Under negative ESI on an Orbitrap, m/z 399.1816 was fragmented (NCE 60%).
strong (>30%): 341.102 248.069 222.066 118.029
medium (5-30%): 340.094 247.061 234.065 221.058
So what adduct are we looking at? [M-H]-. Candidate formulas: C24H24N4O2 (-2.6 ppm), C18H29ClN4O4 (+2.9 ppm), C16H31ClF2N4OS (+3.4 ppm); 51 CHNOPSFCl formulas within 5 ppm. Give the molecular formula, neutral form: C24H24N4O2. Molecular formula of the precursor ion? C24H23N4O2-. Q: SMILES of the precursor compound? CCOc1ccc(Nc2nc3ccccc3nc2Nc2ccc(OCC)cc2)cc1.
